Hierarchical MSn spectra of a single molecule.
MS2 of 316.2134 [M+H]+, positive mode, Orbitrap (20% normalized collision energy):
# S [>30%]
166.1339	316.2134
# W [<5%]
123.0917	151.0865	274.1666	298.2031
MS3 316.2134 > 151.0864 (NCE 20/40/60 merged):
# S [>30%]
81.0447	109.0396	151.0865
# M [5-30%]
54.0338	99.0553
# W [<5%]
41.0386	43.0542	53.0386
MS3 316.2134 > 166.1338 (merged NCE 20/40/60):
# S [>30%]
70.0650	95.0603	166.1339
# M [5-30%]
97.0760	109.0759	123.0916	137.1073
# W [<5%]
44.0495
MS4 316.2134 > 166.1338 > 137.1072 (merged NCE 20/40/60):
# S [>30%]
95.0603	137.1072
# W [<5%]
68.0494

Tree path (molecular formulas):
C17H26N5O+ -(C9H15N3)-> C8H11N2O+
C17H26N5O+ -(C8H10N2O)-> C9H16N3+ -(CH3N)-> C8H13N2+
Which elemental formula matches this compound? C17H25N5O. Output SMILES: n1ccc(C2CCCN(C(=O)Cc3ccn(C(C)C)n3)C2)n1C.
